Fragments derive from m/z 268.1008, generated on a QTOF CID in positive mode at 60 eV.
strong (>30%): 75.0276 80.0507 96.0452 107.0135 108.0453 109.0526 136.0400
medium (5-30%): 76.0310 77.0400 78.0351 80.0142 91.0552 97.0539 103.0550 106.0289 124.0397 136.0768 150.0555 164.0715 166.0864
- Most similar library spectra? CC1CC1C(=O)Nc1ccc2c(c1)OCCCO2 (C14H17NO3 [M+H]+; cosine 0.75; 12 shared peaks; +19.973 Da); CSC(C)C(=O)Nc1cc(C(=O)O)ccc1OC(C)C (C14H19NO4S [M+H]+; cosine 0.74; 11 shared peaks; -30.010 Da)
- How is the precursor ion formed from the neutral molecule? [M+H]+
- Best-fit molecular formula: C13H17NO3S
- What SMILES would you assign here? C(CC(=O)Nc1ccc2c(c1)OCCCO2)SC
